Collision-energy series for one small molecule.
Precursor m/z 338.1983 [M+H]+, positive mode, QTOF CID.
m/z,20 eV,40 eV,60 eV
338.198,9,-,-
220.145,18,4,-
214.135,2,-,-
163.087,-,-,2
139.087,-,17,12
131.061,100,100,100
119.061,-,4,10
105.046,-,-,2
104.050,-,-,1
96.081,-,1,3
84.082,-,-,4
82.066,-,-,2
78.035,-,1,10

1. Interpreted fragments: 220.145 C12H18N3O+, 139.087 C7H11N2O+, 131.061 C8H7N2+, 119.061 C7H7N2+
2. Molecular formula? C19H23N5O
3. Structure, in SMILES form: c1ccn2c(CN3CCCCC3c3nnc(C4CCC4)o3)cnc2c1
